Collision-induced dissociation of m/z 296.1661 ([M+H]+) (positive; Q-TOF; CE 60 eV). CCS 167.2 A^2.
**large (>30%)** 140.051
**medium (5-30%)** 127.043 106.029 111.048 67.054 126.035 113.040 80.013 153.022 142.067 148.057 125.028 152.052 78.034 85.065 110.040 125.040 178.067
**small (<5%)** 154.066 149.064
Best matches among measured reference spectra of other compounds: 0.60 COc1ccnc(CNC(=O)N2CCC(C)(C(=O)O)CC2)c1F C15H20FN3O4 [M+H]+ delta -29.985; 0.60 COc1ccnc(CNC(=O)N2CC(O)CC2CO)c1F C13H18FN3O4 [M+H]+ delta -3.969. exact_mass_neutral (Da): 295.1584. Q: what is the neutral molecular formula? C16H22FNO3. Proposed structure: COc1ccc(N(C(=O)C2CCOCC2)C(C)C)cc1F.
